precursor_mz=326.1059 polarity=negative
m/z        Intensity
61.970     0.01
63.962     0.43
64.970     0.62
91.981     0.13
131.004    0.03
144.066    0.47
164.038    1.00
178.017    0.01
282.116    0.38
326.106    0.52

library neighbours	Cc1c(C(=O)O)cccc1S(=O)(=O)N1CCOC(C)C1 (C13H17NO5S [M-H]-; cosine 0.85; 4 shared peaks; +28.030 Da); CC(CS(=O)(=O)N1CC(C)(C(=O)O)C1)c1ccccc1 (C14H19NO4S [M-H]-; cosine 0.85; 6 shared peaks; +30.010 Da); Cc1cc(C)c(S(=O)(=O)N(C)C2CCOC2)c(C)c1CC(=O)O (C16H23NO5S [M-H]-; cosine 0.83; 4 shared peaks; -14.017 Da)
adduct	[M-H]-
candidate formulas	C17H18N3O2P (-1.5 ppm), C15H21NO5S (-2.7 ppm), C19H13N5O (+3.6 ppm), C14H19FN3O3P (-5.0 ppm); 24 CHNOPSFCl formulas within 5 ppm
formula	C15H21NO5S
groups	carboxylic acid, methoxy, sulfonamide, benzene ring, pyrrolidine
smiles	COC1(C(=O)O)CCN(S(=O)(=O)Cc2c(C)cccc2C)C1
instrument	Orbitrap ID-X
collision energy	merged NCE 20/30/60
